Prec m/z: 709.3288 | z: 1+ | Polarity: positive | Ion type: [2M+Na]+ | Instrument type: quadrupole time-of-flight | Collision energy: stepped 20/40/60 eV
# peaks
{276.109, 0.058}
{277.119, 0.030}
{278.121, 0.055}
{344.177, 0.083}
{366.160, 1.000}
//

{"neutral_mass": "343.1696", "formula": "C19H22FN3O2"}
